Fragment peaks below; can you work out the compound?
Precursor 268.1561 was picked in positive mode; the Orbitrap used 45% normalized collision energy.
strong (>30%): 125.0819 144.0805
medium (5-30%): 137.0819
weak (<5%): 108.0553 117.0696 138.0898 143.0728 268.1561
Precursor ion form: [M+H]+. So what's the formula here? C15H17N5. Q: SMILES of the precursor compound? Cc1cc(N)nc(NCCc2c[nH]c3ccccc23)n1.
